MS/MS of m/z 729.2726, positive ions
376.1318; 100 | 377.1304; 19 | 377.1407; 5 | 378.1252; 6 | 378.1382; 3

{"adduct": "[2M+Na]+", "formula": "C16H23N3O4S", "instrument": "Bruker timsTOF Pro 2", "collision_energy": "40 eV", "ccs": "278.1"}
